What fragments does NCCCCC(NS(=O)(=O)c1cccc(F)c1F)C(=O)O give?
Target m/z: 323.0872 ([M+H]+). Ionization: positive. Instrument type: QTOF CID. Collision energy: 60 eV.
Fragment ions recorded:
w [up to 5%]	101.019	129.015	132.992 [C5H3F2S+]
m [5 to 30%]	82.065 [C5H8N+]	141.026	176.982 [C6H3F2O2S+]
s [over 30%]	84.081 [C5H10N+]	113.020 [C6H3F2+]
Collision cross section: 169.7
